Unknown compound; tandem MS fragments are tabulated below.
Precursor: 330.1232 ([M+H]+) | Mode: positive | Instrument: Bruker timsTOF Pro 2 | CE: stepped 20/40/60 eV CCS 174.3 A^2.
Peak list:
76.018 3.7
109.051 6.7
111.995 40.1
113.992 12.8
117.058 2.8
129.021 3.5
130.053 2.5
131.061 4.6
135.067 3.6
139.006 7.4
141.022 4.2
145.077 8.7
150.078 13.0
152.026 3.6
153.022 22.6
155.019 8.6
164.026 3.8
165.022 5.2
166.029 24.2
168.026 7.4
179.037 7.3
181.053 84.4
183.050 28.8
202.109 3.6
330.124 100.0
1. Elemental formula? C15H16ClN7
2. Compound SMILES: Cc1cc(NC2CCN(c3ncccc3Cl)C2)n2ncnc2n1
